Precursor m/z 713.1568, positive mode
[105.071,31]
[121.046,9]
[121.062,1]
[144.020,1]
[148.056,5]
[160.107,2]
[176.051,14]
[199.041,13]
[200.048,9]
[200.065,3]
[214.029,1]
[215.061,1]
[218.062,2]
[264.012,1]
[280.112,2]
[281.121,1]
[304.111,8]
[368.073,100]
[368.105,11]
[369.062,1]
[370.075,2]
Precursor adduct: [2M+Na]+
Formula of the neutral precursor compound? C18H16FNO3S
Which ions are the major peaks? 200.048 C10H8FNNaO+, 176.051 C10H7FNO+, 148.056 C9H7FN+
Functional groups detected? sulfone, benzene ring, aryl fluoride
Structure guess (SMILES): Cc1ccc(CS(=O)(=O)Cc2coc(-c3ccc(F)cc3)n2)cc1
MS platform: Bruker timsTOF Pro 2
Energy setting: 60 eV
Collision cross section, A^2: 250.8
